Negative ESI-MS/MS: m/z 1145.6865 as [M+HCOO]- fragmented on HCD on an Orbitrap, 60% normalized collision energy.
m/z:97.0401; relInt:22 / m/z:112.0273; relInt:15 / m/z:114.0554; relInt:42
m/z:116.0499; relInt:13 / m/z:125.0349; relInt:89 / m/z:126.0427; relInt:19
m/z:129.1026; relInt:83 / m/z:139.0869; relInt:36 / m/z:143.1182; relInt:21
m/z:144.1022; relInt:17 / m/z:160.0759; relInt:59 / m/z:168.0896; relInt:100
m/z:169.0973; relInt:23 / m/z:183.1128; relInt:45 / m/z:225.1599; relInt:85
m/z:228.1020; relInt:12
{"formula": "C60H92N8O11", "class": "Peptidomimetics", "groups": "lactone, lactam, alcohol, benzene ring, pyrrolidine", "name": "Aureobasidin A", "smiles": "CCC(C)C1NC(=O)C2CCCN2C(=O)C(Cc2ccccc2)N(C)C(=O)C(Cc2ccccc2)NC(=O)C(C(C)C)N(C)C(=O)C(C(C)CC)OC(=O)C(C(C)(C)O)N(C)C(=O)C(CC(C)C)NC(=O)C(C(C)C)N(C)C1=O"}
